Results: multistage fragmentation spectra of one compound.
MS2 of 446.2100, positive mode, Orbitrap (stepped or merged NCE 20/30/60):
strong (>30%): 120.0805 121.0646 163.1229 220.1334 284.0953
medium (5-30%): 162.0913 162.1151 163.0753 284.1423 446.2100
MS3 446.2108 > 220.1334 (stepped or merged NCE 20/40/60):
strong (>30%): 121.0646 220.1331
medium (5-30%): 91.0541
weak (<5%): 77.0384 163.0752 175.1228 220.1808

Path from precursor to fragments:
C23H32N3O4S+ -(C10H14N2O2S)-> C13H18NO2+
{"adduct": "[M+H]+", "formula": "C23H31N3O4S", "smiles": "COc1ccc(CCC(=O)NCCCS(=O)(=O)N2CCN(c3ccccc3)CC2)cc1"}
